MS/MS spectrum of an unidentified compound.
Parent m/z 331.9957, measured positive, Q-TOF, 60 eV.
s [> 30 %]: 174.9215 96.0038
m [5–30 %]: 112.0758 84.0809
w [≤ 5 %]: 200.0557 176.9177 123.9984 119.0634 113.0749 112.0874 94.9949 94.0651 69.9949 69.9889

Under [M+H]+, neutral M equals 331.9957 - 1.0073 = 330.9884 Da.
The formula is C12H14BrNO3S (+2.0 ppm, RDBE 6).
The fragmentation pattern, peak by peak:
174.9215 C5H4BrS+, loss of C7H11NO3
112.0758 C6H10NO+, loss of C6H5BrO2S
96.0038 C5H4S+, loss of C7H11BrNO3
94.9949 C5H3S+, loss of C7H12BrNO3
84.0809 C5H10N+, loss of C7H5BrO3S; tetrahydropyridinium (piperidine type)
Which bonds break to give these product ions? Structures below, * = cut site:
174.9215 *Cc1ccc(Br)s1
96.0038 *Cc1ccc(*)s1
94.9949 *Cc1ccc(*)s1
84.0809 *C1CCCN(*)C1
The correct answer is 1-[2-(5-bromothiophen-2-yl)acetyl]piperidine-3-carboxylic acid, C12H14BrNO3S, SMILES Brc1ccc(CC(=O)N2CCCC(C(=O)O)C2)s1.
